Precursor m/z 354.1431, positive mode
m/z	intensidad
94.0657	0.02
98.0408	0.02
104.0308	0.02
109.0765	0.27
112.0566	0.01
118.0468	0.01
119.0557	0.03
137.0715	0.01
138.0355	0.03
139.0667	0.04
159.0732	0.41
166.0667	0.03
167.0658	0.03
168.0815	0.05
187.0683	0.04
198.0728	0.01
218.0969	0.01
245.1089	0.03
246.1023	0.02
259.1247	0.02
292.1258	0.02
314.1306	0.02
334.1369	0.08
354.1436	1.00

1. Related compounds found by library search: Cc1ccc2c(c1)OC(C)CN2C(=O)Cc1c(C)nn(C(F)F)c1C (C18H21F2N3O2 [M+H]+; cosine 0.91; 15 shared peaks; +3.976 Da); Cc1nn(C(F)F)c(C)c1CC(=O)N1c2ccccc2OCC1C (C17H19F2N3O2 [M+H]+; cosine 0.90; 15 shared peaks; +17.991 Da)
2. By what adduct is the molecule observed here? [M+H]+
3. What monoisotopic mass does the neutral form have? 353.1351
4. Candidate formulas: C8H20F4N7O2P (+1.7 ppm), C17H18F3N3O2 (+2.0 ppm), C16H29Cl2NOS (+3.2 ppm), C15H17F6N3 (+8.9 ppm); 67 CHNOPSFCl formulas within 10 ppm
5. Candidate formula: C17H18F3N3O2
6. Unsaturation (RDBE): 9
7. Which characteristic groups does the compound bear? amide; benzene ring; pyrazole; aryl fluoride
8. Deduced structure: c1c(F)ccc2c1OC(C)CN2C(=O)Cc1c(C)nn(C(F)F)c1C
9. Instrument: Bruker timsTOF Pro 2
10. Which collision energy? stepped 20/40/60 eV
11. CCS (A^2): 181.3
